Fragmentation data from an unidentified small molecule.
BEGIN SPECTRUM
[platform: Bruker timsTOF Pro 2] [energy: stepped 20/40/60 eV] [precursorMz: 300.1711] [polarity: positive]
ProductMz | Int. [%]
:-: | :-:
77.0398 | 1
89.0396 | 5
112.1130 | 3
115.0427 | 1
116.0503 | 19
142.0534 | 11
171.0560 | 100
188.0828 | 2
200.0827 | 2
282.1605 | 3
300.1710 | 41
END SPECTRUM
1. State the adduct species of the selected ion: [M+H]+
2. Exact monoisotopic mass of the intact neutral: 299.1634
3. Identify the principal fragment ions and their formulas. 171.0560 C10H7N2O+; 142.0534 C9H6N2+
4. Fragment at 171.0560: C10H7N2O+
5. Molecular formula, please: C17H21N3O2
6. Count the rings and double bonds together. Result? 9
7. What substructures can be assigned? amide, alcohol, benzene ring, piperidine, pyrazole
8. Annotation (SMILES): CC1CC(CO)CCN1C(=O)c1ccn(-c2ccccc2)n1
9. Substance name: [(2S,4S)-2-methyl-1-(1-phenyl-1H-pyrazole-3-carbonyl)piperidin-4-yl]methanol
